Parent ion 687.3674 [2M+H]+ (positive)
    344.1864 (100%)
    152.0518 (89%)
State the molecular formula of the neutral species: C18H22FN5O. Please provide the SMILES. C1(n2ncc3c2CNC3)CCN(C(=O)c2ccc(NC)c(F)c2)CC1. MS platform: Bruker timsTOF Pro 2. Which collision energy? stepped 20/40/60 eV. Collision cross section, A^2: 257.1.
